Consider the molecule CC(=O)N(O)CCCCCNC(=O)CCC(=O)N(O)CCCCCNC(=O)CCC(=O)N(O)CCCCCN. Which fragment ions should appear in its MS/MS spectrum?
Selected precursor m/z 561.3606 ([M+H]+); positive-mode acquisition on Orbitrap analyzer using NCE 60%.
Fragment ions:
strong (>30%): 84.0804 [C5H10N+] 100.0389 [C4H6NO2+] 102.0910 [C5H12NO+]
medium (5-30%): 43.0176 [C2H3O+] 69.0695 [C5H9+] 84.0440 [C4H6NO+] 85.0882 [C5H11N+] 88.0388 [C3H6NO2+] 112.0389 [C5H6NO2+] 137.1071 [C8H13N2+] 138.0911 [C8H12NO+] 144.1016 [C7H14NO2+] 154.0860 [C8H12NO2+] 165.1021 [C9H13N2O+] 201.1232 [C9H17N2O3+]
weak (<5%): 56.0492 [C3H6N+] 67.0539 [C5H7+] 76.0389 [C2H6NO2+] 140.0703 [C7H10NO2+] 168.1019 [C9H14NO2+]
